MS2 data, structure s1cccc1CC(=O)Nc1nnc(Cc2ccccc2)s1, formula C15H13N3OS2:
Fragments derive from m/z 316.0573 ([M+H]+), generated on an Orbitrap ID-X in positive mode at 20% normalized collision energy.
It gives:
- +++, above 30% of base peak: 192.0588 [C9H10N3S+]	316.0570 [C15H14N3OS2+]
- ++, 5-30%: 218.0382 [C10H8N3OS+]
- +, below 5%: 97.0105 [C5H5S+]	125.0053 [C6H5OS+]
